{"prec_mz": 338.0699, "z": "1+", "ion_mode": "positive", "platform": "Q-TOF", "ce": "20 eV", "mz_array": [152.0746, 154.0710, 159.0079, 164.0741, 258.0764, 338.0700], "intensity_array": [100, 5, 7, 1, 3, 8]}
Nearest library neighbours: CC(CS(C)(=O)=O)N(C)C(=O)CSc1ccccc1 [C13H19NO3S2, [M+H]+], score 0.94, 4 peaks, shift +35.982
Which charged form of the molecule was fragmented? [M+H]+
What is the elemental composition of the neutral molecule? C13H17F2NO3S2
Structure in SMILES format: O=S(C)(=O)CC(C)N(C)C(=O)CSc1ccc(F)c(F)c1
